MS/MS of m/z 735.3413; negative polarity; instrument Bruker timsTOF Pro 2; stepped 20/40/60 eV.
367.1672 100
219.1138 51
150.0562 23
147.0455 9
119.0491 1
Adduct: [2M-H]-
Neutral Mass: 368.1736
Formula: C21H24N2O4
Rdbe: 11
Smiles: Cc1c(NC(=O)CCc2ccccc2O)cccc1C(=O)N1CCOCC1
